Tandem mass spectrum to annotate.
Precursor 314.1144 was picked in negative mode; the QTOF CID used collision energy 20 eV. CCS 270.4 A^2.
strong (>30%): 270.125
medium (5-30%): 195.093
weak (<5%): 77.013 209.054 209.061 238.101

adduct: [M-H]-
formula: C16H17N3O4
smiles: CCC(NC(=O)c1ccc(OC)nn1)(C(=O)O)c1ccccc1
